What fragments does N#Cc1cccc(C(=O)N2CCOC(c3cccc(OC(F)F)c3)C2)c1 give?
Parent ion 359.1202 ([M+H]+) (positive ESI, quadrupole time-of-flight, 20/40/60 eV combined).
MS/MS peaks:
Strong (>30%): [102.035	130.030	359.121 [C19H17F2N2O3+]]
Medium (5-30%): [174.056	212.089 [C11H12F2NO+]	291.112 [C18H15N2O2+]	339.114 [C19H16FN2O3+]]
Weak (<5%): [72.045 [C3H6NO+]	75.023 [C6H3+]	204.081	229.076 [C16H9N2+]	319.109 [C19H15N2O3+]	341.110 [C19H15F2N2O2+]]
